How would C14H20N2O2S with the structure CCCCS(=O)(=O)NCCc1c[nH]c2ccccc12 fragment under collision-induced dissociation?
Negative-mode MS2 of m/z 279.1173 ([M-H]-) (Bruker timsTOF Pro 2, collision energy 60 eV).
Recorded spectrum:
# LOW ABUNDANCE [≤ 5 %]
61.9712 [NOS-] 136.0430 [C4H10NO2S-]
# LESS ABUNDANT [5–30 %]
63.9634 [O2S-]
# ABUNDANT [> 30 %]
78.9739 [HNO2S-] 79.9820 [H2NO2S-]
